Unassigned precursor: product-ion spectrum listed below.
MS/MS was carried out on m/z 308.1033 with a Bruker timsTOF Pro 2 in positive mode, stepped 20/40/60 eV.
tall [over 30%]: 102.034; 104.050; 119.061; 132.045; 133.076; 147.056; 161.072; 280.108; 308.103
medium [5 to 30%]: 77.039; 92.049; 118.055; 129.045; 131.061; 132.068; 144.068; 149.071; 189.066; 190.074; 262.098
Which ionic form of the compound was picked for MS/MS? [M+H]+. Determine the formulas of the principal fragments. 280.108 C16H14N3O2+, 161.072 C9H9N2O+, 133.076 C8H9N2+, 132.045 C8H6NO+, 119.061 C7H7N2+. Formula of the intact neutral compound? C17H13N3O3. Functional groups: amide, lactam, nitrile, benzene ring. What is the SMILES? O(CC(=O)N1CC(=O)Nc2ccccc21)c1ccccc1C#N.
